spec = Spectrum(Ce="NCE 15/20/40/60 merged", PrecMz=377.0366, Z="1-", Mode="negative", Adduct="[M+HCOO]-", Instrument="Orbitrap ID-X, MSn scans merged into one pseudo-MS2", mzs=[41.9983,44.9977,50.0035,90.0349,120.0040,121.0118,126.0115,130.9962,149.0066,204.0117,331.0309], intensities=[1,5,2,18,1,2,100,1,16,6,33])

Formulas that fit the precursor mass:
C16H13ClN2O2S (-0.7 ppm), C14H7ClF2N6 (-1.4 ppm), C9H13ClN8S2 (-2.8 ppm), C17H14ClO3P (+4.5 ppm); 53 CHNOPSFCl formulas within 5 ppm
Which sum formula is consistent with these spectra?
C16H13ClN2O2S
Top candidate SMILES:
c1cccc(Cl)c1NC(=O)NCc1cc(-c2ccco2)cs1
